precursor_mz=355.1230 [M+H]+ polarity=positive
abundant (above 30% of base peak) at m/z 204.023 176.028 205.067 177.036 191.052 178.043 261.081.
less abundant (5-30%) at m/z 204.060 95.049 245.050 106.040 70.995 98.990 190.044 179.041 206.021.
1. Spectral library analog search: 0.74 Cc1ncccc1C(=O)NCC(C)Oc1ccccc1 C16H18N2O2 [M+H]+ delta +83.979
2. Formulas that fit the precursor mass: C18H18N4O2S (+1.9 ppm), C17H22O6S (+5.7 ppm), C11H15FN10OS (+6.3 ppm); 96 CHNOPSFCl formulas within 10 ppm
3. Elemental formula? C18H18N4O2S
4. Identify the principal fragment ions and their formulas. 261.081 C12H13N4OS+, 245.050 C11H9N4OS+, 204.023 C9H6N3OS+, 178.043 C8H8N3S+, 176.028 C8H6N3S+, 95.049 C6H7O+
5. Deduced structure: Cc1ccc(CN(C(=O)c2sc(-c3ncccn3)nc2C)C2CC2)o1
6. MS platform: Bruker timsTOF Pro 2
7. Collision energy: 40 eV
8. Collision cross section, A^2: 183.6
